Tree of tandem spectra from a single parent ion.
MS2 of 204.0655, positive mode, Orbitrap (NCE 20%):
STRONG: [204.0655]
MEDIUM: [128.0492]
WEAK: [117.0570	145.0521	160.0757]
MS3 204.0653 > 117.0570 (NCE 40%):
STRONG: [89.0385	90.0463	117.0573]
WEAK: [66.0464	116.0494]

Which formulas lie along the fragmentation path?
C11H10NO3+ -(C3H3O3)-> C8H7N+
{"adduct": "[M+H]+", "formula": "C11H9NO3", "smiles": "c1(C(=O)O)c(OC)cnc2ccccc12", "name": "3-methoxyquinoline-4-carboxylic acid"}
